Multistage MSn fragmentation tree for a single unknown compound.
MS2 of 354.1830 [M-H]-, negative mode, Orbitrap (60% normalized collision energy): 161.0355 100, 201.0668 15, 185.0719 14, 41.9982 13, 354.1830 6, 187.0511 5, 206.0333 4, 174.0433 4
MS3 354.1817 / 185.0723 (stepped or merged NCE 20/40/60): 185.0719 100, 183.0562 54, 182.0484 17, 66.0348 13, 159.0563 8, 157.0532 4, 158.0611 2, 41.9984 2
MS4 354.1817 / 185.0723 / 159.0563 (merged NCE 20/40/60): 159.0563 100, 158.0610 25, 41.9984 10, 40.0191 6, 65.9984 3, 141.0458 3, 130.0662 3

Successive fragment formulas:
C20H24N3O3-, minus C9H15NO2 gives C11H9N2O-, minus C2H2 gives C9H7N2O-
{"formula": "C20H25N3O3", "smiles": "O=C(CCCn1c(=O)[nH]c2ccccc2c1=O)NCCC1=CCCCC1"}
